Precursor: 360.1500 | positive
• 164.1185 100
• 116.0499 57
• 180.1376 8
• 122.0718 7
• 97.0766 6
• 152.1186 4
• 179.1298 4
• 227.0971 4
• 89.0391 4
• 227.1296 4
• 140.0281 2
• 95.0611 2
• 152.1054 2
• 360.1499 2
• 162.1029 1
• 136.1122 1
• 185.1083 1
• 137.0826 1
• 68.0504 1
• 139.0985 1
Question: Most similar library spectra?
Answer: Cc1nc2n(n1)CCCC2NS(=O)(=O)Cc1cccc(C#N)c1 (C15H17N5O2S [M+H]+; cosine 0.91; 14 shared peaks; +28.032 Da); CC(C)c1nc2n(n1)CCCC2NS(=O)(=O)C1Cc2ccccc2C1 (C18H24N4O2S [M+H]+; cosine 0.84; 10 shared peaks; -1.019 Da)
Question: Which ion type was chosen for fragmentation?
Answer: [M+H]+
Question: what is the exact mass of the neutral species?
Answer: 359.1416
Question: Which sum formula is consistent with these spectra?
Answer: C17H21N5O2S
Question: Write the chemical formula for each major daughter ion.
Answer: 227.0971 C9H15N4OS+, 179.1298 C9H15N4+, 164.1185 C9H14N3+, 152.1186 C8H14N3+, 122.0718 C6H8N3+, 116.0499 C8H6N+, 89.0391 C7H5+
Question: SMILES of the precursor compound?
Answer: CC(C)c1nc2n(n1)CCCC2NS(=O)(=O)Cc1cccc(C#N)c1
Question: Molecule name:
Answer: 1-(3-cyanophenyl)-N-[2-(propan-2-yl)-5H,6H,7H,8H-[1,2,4]triazolo[1,5-a]pyridin-8-yl]methanesulfonamide
Question: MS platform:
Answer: Bruker timsTOF Pro 2
Question: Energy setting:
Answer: 40 eV
Question: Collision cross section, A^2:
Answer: 181.9
